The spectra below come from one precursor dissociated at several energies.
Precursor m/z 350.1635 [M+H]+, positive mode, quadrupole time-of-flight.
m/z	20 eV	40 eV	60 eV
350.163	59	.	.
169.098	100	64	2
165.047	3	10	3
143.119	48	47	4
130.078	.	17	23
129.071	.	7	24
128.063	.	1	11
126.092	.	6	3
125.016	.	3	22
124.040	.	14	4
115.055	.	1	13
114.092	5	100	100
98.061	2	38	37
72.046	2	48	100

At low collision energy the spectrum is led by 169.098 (C8H13N2O2+); at high energy, 72.046 (C3H6NO+) takes over.
fragments	169.098 C8H13N2O2+; 143.119 C7H15N2O+; 130.078 C10H10+; 129.071 C10H9+; 128.063 C10H8+; 125.016 C7H6Cl+; 124.040 C6H6NO2+; 115.055 C9H7+
formula	C18H24ClN3O2
smiles	CN(C)C(=O)C1CCN(C(=O)NC2CC(c3ccccc3Cl)C2)C1
